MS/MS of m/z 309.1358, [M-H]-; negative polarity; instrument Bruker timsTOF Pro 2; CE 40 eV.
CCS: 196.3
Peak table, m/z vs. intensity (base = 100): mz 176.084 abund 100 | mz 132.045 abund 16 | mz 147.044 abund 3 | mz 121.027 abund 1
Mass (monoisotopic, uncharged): 310.1430. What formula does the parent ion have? C17H17N4O2-. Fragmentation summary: 176.084 C9H10N3O-, 132.045 C8H6NO-. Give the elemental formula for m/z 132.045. C8H6NO-. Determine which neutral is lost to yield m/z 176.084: C8H7NO. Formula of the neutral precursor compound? C17H18N4O2. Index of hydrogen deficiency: 11. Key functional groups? amide; pyridine; furan; pyrazole. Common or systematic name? N-(5-cyclopentyl-1H-pyrazol-3-yl)-5-methylfuro[3,2-b]pyridine-2-carboxamide. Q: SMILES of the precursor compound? Cc1ccc2oc(C(=O)Nc3cc(C4CCCC4)[nH]n3)cc2n1.
